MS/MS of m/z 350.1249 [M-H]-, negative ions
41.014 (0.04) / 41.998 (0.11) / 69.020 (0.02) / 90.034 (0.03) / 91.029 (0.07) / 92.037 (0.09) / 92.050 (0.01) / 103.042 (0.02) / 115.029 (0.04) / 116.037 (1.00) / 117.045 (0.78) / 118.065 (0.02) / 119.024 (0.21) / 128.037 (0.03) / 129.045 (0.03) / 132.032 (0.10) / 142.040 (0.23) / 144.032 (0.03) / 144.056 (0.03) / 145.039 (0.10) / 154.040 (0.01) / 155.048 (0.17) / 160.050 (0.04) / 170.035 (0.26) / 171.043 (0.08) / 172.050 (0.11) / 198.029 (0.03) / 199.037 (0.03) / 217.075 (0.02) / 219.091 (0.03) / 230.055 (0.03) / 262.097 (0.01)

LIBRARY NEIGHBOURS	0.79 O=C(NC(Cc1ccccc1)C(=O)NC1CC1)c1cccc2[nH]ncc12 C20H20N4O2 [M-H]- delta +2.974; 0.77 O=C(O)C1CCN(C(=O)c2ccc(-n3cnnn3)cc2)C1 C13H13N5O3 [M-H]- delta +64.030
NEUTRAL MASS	351.1331
FORMULA	C18H17N5O3
GROUPS	ester, amide, methoxy, benzene ring
SMILES	COC(=O)C(Cc1ccccc1)NC(=O)c1cccc(-n2cnnn2)c1
INSTRUMENT	Orbitrap ID-X
COLLISION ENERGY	NCE 60
